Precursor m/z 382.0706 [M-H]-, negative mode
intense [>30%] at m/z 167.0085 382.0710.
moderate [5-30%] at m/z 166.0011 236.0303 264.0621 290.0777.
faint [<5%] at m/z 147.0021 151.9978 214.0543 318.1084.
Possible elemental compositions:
C16H18FN3O3S2 (+1.3 ppm), C12H14FN9OS2 (+8.4 ppm), C21H18FNOS2 (-9.2 ppm), C10H16F2N7O3PS (+9.9 ppm); 161 CHNOPSFCl formulas within 10 ppm
Formula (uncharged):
C16H18FN3O3S2
Which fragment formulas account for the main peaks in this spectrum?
290.0777 C14H13FN3OS-; 264.0621 C12H11FN3OS-; 236.0303 C10H7FN3OS-; 167.0085 C7H4FN2S-
From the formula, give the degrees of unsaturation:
9
SMILES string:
O=C(CN(C1CC1)C1CCS(=O)(=O)C1)Nc1nc2ccc(F)cc2s1
Instrument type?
Bruker timsTOF Pro 2
Energy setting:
stepped 20/40/60 eV
CCS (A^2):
189.2
